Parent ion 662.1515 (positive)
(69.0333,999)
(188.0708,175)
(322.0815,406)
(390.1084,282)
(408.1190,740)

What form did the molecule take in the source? [M+H]+
Determine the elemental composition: C32H23ClF3N7O4
The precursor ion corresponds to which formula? C32H24ClF3N7O4+
Major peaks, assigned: 69.0333 C4H5O+
2D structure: O=C(Nc1cccc(-c2nc(-c3ccc(NC(=O)c4cccnc4)cc3Cl)no2)c1)Nc1ccc(NC(=O)C2CC2)c(C(F)(F)F)c1
Title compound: EGFR-IN-8
Instrument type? Orbitrap ID-X
Collision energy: NCE 20
